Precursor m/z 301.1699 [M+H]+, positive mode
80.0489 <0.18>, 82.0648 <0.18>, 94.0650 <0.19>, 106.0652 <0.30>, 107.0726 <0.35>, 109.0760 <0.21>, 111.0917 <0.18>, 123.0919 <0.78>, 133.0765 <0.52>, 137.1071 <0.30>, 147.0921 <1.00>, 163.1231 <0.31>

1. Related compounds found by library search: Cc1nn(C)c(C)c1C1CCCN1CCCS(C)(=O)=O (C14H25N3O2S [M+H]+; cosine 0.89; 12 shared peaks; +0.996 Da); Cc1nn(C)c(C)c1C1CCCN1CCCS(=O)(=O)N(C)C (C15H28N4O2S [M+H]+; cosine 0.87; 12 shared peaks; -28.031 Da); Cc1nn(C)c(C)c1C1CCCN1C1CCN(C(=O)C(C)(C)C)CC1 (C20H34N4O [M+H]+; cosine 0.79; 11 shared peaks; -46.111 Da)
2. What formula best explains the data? C13H24N4O2S
3. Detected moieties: tertiary amine, sulfonamide, pyrrolidine, pyrazole
4. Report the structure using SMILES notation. Cc1nn(C)c(C)c1C1CCCN1CCCS(N)(=O)=O
5. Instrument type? Bruker timsTOF Pro 2
6. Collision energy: 60 eV
7. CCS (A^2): 167.0
